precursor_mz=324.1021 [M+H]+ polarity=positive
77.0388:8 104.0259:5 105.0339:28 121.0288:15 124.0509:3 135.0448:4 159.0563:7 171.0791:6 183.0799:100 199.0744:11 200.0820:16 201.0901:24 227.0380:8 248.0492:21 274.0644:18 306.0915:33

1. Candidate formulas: C14H17N3O4S (+2.6 ppm), C19H14FNO3 (-2.9 ppm), C12H19FNO6P (+4.4 ppm), C11H15F2N3O6 (+6.0 ppm); 64 CHNOPSFCl formulas within 10 ppm
2. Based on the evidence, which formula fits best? C14H17N3O4S
3. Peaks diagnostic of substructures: 105.0339 = benzoyl, 77.0388 = phenyl
4. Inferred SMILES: COCCS(=O)(=O)c1ccc(C(=O)Nc2cc(C)n[nH]2)cc1
5. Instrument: Bruker timsTOF Pro 2
6. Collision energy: 40 eV
7. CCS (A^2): 183.7
